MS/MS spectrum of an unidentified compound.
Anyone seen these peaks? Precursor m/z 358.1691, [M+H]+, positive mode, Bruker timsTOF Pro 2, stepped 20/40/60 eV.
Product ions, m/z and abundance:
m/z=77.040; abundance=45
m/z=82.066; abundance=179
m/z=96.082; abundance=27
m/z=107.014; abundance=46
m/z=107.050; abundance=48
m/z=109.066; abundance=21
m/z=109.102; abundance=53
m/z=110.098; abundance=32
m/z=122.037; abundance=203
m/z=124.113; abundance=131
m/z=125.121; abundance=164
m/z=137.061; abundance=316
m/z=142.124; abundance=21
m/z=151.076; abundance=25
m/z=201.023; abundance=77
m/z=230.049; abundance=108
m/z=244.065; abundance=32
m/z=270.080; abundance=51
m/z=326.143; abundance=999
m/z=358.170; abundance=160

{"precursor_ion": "C17H28NO5S+", "neutral_losses": "CH4O (methanol) to 326.143", "formula": "C17H27NO5S", "groups": "methoxy, sulfonamide, benzene ring", "smiles": "COCCC1CCCCN(S(=O)(=O)c2cc(OC)cc(OC)c2)C1"}
